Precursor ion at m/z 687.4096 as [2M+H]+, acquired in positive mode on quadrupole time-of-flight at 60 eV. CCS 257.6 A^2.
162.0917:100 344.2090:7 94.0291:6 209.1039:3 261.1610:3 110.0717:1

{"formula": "C18H25N5O2", "fragments": "344.2090 C18H26N5O2+; 162.0917 C10H12NO+; 94.0291 C5H4NO+", "groups": "amide, methoxy, pyrrolidine", "smiles": "COC1CC(c2nncn2C)N(C(=O)c2cccn2C2CCCC2)C1"}
